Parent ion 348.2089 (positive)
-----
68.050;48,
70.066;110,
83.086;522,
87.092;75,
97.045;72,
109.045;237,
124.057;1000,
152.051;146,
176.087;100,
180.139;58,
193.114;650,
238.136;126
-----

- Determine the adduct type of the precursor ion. [M+H]+
- Which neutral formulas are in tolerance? C12H26FN9S (+0.1 ppm), C19H26FN3O2 (+2.1 ppm), C9H27F2N9OS (-3.2 ppm), C19H29N3OS (-4.3 ppm); 29 CHNOPSFCl formulas within 10 ppm
- From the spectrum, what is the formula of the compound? C19H26FN3O2
- Give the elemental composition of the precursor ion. C19H27FN3O2+
- Determine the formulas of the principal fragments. 238.136 C12H17FN3O+; 193.114 C11H14FN2+; 176.087 C11H11FN+; 152.051 C8H7FNO+; 124.057 C7H7FN+; 109.045 C7H6F+; 83.086 C6H11+; 70.066 C4H8N+
- Propose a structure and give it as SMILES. NC(=O)C(NC1CCN(C(=O)C2CCCCC2)C1)c1ccc(F)cc1
- MS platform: Bruker timsTOF Pro 2
- CE: 40 eV
- Collision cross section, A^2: 185.4
